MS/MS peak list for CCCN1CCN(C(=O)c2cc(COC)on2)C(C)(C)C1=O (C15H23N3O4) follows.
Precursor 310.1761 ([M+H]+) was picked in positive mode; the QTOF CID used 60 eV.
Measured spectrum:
69.0339 : 18 C4H5O+, 86.0969 : 16 C5H12N+, 95.0622 : 9 C5H7N2+, 111.0562 : 5 C5H7N2O+, 112.0762 : 47 C6H10NO+
139.0508 : 52 C6H7N2O2+, 140.0348 : 100 C6H6NO3+, 154.1233 : 9 C9H16NO+
Ion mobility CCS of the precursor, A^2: 177.3
